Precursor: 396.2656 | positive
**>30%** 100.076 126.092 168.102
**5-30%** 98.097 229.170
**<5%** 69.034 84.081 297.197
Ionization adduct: [M+H]+
Molecule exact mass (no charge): 395.2573
Candidate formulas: C24H33N3O2 (+2.6 ppm), C13H33N9O5 (-5.4 ppm), C18H38FN3O3S (-8.8 ppm); 35 CHNOPSFCl formulas within 10 ppm
What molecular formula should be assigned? C24H33N3O2
Product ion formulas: 229.170 C15H21N2+, 168.102 C9H14NO2+, 126.092 C7H12NO+, 100.076 C5H10NO+, 98.097 C6H12N+
Please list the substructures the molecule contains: amide; lactam; benzene ring; indole; piperidine
Proposed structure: CCc1cccc2c(C3CCN(C(=O)CC(C)N4CCCCC4=O)CC3)c[nH]c12
Instrument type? Bruker timsTOF Pro 2
Energy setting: 40 eV
CCS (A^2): 208.8
